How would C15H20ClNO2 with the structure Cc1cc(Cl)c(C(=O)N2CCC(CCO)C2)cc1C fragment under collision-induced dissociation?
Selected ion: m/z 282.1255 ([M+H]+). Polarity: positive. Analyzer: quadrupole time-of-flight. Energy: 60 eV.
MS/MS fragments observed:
77.039 0.60 <C6H5+>
101.038 0.03 <C8H5+>
102.048 0.07 <C8H6+>
103.055 1.00 <C8H7+>
137.017 0.03 <C8H6Cl+>
139.032 0.60 <C8H8Cl+>
167.027 0.36 <C9H8ClO+>
